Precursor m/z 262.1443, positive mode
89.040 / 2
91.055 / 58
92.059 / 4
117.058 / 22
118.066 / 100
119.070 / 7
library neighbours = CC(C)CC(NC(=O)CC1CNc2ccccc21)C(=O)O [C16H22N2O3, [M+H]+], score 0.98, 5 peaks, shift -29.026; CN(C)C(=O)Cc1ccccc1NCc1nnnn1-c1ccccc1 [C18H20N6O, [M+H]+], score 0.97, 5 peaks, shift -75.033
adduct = [M+H]+
candidate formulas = C8H19N7OS (-0.6 ppm), C15H19NO3 (+2.0 ppm), C9H20N5O2P (+6.0 ppm), C13H16FN5 (-7.5 ppm); 9 CHNOPSFCl formulas within 10 ppm
formula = C15H19NO3
groups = carboxylic acid, amide, benzene ring
smiles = CC(C)C(C)C(=O)N1CC(C(=O)O)c2ccccc21
name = 1-(2,3-dimethylbutanoyl)-2,3-dihydro-1H-indole-3-carboxylic acid
instrument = Bruker timsTOF Pro 2
collision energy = 60 eV
ccs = 156.9
